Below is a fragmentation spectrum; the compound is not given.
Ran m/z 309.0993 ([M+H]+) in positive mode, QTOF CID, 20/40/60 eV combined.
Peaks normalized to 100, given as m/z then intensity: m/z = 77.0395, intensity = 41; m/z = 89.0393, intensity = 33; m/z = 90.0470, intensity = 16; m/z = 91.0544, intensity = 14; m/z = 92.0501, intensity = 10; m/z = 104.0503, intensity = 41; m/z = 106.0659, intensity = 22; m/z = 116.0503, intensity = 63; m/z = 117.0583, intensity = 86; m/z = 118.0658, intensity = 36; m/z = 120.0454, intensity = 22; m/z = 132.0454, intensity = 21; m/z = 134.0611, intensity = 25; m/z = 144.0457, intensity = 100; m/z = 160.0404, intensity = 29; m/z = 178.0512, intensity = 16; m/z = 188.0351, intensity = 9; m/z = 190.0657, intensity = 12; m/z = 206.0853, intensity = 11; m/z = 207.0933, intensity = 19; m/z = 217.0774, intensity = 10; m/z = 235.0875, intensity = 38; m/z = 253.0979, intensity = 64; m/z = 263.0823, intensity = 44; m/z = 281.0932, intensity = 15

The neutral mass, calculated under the [M+H]+ assumption, is 309.0993 - 1.0073 = 308.0920 Da.
55 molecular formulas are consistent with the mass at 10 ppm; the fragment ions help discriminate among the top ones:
C13H13FN4O4 -0.2 ppm, 100%
C9H12N10OS +1.3 ppm, 90%
C16H12N4O3 +3.5 ppm, 100%
C10H13N8O2P +6.9 ppm, 99%
Coverage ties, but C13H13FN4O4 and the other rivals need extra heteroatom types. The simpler C16H12N4O3 is right (+3.5 ppm; RDBE 13).
Observed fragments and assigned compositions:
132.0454 C8H6NO+, loss of C8H7N3O2
120.0454 C7H6NO+, loss of C9H7N3O2
106.0659 C7H8N+, loss of C9H5N3O3
104.0503 C7H6N+, loss of C9H7N3O3
92.0501 C6H6N+, loss of C10H7N3O3
89.0393 C7H5+, loss of C9H8N4O3
77.0395 C6H5+, loss of C10H8N4O3; phenyl
Solution: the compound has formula C16H12N4O3 and SMILES O=C(O)c1cccc(NC(=O)c2cn(-c3ccccc3)nn2)c1.
